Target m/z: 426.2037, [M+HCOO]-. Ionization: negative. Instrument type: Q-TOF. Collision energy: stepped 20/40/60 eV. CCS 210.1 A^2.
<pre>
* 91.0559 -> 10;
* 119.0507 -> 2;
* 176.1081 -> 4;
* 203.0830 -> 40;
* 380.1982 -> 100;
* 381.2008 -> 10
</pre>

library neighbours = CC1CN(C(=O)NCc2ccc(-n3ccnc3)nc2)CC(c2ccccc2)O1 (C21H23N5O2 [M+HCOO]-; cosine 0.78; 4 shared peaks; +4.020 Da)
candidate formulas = C22H27N3O3 (+0.7 ppm), C15H27N9OS (-1.1 ppm), C14H31N5O5S (+2.4 ppm), C15H24FN9O2 (+4.7 ppm), C16H32ClN3O5 (+6.4 ppm); 51 CHNOPSFCl formulas within 10 ppm
formula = C22H27N3O3
precursor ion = C23H28N3O5-
smiles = O=C(NCc1ccnc(OCC2CC2)c1)N1CCOC(Cc2ccccc2)C1
name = 2-benzyl-N-{[2-(cyclopropylmethoxy)pyridin-4-yl]methyl}morpholine-4-carboxamide
